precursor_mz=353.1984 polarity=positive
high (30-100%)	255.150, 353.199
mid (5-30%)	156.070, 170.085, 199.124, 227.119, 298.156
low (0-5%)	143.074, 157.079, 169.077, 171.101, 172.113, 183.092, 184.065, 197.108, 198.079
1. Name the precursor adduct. [M+H]+
2. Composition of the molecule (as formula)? C20H24N4O2
3. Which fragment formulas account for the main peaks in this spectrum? 255.150 C16H19N2O+, 227.119 C14H15N2O+, 199.124 C13H15N2+, 170.085 C11H10N2+, 156.070 C10H8N2+
4. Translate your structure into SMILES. CCCc1ccc2nccc(N3CCOC(c4nnc(CC)o4)C3)c2c1
5. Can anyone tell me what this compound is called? 4-[2-(5-ethyl-1,3,4-oxadiazol-2-yl)morpholin-4-yl]-6-propylquinoline
6. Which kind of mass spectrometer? Bruker timsTOF Pro 2
7. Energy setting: 20/40/60 eV combined
8. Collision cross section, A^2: 187.0
